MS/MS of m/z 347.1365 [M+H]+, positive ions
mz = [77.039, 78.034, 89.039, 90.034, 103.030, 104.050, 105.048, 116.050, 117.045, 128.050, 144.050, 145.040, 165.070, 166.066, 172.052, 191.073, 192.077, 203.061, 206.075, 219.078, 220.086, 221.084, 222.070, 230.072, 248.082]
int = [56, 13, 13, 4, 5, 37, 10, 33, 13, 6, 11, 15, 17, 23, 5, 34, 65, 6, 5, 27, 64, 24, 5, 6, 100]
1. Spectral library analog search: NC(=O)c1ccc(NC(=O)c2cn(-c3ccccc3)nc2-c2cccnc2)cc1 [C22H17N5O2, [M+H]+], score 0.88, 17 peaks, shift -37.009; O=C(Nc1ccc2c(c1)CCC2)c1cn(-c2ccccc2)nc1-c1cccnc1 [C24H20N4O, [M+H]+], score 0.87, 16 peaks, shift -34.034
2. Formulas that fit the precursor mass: C17H14N8O (+0.5 ppm), C11H24FN2O7P (-3.7 ppm), C14H28Cl2O5 (-6.2 ppm); 76 CHNOPSFCl formulas within 10 ppm
3. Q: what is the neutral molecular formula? C17H14N8O
4. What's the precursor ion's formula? C17H15N8O+
5. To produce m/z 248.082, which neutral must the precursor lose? C2H5N5
6. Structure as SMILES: C(NC(=O)c1cn(-c2ccccc2)nc1-c1cccnc1)c1nnn[nH]1
7. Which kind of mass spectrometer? Bruker timsTOF Pro 2
8. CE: 60 eV
9. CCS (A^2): 188.2
